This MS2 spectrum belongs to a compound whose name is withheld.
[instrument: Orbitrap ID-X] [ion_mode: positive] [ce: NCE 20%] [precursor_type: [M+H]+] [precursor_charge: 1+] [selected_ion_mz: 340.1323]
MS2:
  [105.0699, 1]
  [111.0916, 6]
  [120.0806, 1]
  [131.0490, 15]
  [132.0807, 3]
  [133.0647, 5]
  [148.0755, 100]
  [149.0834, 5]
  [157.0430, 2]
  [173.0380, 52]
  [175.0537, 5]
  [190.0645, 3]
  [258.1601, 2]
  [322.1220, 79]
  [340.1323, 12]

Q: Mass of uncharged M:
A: 339.1253
Q: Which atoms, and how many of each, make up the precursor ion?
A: C15H22N3O4S+
Q: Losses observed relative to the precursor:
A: H2O (water) to 322.1220
Q: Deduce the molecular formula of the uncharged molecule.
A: C15H21N3O4S
Q: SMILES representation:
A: Cc1nn(C)c(C)c1S(=O)(=O)NCC1(O)CCCc2occc21
